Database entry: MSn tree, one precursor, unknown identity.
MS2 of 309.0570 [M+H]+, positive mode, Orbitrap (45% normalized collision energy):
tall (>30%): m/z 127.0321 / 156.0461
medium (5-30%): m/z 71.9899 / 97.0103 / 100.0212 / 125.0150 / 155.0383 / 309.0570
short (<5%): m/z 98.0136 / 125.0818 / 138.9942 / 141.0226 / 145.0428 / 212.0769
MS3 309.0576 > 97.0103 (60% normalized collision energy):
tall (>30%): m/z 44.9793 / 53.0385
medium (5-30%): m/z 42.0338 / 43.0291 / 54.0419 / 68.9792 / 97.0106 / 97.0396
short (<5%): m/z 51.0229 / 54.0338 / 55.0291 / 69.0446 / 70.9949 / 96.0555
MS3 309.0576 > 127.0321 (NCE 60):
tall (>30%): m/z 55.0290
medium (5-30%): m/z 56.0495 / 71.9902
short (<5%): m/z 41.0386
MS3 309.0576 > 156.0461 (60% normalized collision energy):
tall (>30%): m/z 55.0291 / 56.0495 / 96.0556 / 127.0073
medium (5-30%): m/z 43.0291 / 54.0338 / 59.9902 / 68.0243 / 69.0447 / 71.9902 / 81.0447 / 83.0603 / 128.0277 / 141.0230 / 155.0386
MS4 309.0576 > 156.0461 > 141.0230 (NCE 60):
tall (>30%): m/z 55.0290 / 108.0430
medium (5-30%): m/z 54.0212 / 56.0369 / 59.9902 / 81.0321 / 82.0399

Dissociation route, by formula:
C13H14ClN4OS+ -(C8H6ClO)-> C5H8N4S+ -(CH3)-> C4H5N4S+
1. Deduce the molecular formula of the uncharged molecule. C13H13ClN4OS
2. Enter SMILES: O=C(CSC1=NNC2=NCCCN21)c1ccc(Cl)cc1
